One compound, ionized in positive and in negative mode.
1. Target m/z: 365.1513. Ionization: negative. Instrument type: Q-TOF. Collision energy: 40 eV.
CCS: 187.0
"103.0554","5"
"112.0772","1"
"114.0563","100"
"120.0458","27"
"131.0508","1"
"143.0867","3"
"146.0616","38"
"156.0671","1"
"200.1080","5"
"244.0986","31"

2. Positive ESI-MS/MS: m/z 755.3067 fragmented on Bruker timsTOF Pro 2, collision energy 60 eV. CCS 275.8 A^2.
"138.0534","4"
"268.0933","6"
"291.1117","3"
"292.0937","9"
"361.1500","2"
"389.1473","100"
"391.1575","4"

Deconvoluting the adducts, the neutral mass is 366.1586 from 365.1513 as [M-H]-; 366.1587 from 755.3067 as [2M+Na]+.
{"formula": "C21H22N2O4", "fragments": "from the [M-H]- precursor, 244.0986 C14H14NO3-, 146.0616 C9H8NO-, 120.0458 C7H6NO-, 114.0563 C5H8NO2-, 103.0554 C8H7-", "smiles": "O=C(CC(NC(=O)c1ccccc1)c1ccccc1)NCC1(C(=O)O)CC1"}
